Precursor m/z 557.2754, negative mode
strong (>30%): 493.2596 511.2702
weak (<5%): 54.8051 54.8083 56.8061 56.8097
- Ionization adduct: [M+HCOO]-
- Mass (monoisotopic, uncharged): 512.2774
- So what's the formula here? C30H40O7
- Is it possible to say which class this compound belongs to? Prenol lipids
- Biosynthetic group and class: Terpenoids; Triterpenoids; Lanostane, Tirucallane and Euphane triterpenoids
- State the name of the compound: Ganoderenic Acid D
- Predicted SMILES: CC(=CC(=O)CC(C)C(=O)O)C1CC(=O)C2(C)C3=C(C(=O)CC12C)C1(C)CCC(=O)C(C)(C)C1CC3O
- Instrument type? Orbitrap ID-X
- CE: NCE 15
